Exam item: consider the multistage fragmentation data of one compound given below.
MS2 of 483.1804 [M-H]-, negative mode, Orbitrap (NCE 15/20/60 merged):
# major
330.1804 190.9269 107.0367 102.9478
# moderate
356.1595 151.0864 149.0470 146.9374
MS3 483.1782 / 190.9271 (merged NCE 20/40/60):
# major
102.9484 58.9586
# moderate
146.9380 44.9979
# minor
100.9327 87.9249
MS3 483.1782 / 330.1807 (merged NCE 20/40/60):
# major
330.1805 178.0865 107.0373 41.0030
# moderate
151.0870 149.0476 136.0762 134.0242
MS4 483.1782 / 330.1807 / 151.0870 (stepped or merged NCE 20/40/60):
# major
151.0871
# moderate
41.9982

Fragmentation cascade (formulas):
C25H28ClN4O4-, minus C7H4ClNO gives C18H24N3O3-, minus C10H13NO2 gives C8H11N2O-
Formula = C25H29ClN4O4
Smiles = CCOc1ccc(NC(=O)CC2C(=O)NC3CCCCC3N2C(=O)Nc2cccc(Cl)c2)cc1
